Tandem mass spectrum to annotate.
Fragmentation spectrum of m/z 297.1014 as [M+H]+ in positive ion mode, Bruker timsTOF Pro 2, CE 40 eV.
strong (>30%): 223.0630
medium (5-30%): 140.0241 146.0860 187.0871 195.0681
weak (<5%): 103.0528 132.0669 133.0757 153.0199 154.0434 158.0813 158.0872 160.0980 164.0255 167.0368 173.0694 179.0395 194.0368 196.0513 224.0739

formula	C14H17ClN2O3
smiles	CCOC(=O)CNc1cc(N2CCCC2=O)ccc1Cl
name	ethyl 2-{[2-chloro-5-(2-oxopyrrolidin-1-yl)phenyl]amino}acetate
